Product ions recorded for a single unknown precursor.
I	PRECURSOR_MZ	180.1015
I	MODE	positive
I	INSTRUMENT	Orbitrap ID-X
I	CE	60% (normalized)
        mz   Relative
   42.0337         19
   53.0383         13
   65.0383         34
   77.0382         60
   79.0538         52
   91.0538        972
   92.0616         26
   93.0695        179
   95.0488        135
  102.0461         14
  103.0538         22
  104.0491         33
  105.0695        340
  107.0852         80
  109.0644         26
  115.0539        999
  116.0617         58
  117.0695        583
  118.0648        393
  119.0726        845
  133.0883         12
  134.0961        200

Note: [M+H]+ assumed; M = 180.1015 - 1.0073 = 179.0942 Da.
Q: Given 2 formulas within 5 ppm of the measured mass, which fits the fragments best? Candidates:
C10H13NO2 -2.3 ppm, 80%
C5H14ClN5 +2.5 ppm, 0%
C5H14ClN5 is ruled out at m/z 91.0538, a fragment that C10H13NO2 explains as C7H7+.
The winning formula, C10H13NO2, shows a -2.3 ppm deviation and RDBE 5.
Subformula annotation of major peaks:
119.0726 C8H9N+, loss of C2H5O2
118.0648 C8H8N+, loss of C2H6O2
117.0695 C9H9+, loss of CH5NO2
115.0539 C9H7+, loss of CH7NO2
91.0538 C7H7+, loss of C3H7NO2; benzyl/tropylium
Substructure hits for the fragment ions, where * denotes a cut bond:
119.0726 *c1cccc(CC(*)N)c1
118.0648 *c1cccc(CC(*)N)c1
117.0695 *C(*)Cc1cccc(C)c1
115.0539 *C(*)Cc1cccc(C)c1
Which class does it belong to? Organic acids and derivatives / Carboxylic acids and derivatives
The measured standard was 3-Methyl-L-phenylalanine (C10H13NO2), SMILES Cc1cccc(CC(N)C(=O)O)c1.
Configuration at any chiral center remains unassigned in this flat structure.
